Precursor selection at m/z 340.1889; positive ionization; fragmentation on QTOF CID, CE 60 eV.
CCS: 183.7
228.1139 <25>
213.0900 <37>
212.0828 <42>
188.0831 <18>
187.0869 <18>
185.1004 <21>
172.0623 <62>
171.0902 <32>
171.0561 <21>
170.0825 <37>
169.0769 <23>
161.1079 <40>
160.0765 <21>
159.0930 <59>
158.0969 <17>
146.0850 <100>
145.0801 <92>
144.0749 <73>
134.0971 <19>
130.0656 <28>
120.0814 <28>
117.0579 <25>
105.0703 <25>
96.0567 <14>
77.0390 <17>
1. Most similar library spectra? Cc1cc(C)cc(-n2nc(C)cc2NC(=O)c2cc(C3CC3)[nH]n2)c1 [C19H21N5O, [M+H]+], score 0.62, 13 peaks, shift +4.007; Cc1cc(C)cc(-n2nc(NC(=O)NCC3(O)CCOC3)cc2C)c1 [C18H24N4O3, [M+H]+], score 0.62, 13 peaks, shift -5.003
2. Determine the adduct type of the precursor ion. [M+H]+
3. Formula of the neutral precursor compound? C17H21N7O
4. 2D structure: C(C)(NC(=O)Nc1cc(C)nn1-c1cc(C)cc(C)c1)c1nc[nH]n1
